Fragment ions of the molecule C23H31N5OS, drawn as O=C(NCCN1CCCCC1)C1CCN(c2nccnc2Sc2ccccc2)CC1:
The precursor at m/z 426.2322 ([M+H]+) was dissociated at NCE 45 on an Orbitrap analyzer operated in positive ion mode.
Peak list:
strong (>30%): 112.0751 [C6H10NO+] 138.0908 [C8H12NO+] 341.1428 [C18H21N4OS+]
medium (5-30%): 86.0959 [C5H12N+] 94.0646 [C6H8N+] 111.0674 112.1115 [C7H14N+] 161.0941 [C9H11N3+] 216.0587 [C11H10N3S+] 231.1238 [C12H15N4O+] 245.0352 280.0906 [C16H14N3S+] 296.1093 298.1009 [C16H16N3OS+]
weak (<5%): 98.0597 [C5H8NO+] 160.0864 [C9H10N3+] 204.0586 [C10H10N3S+] 232.1315 [C12H16N4O+] 270.1054 [C15H16N3S+] 426.2335 [C23H32N5OS+]
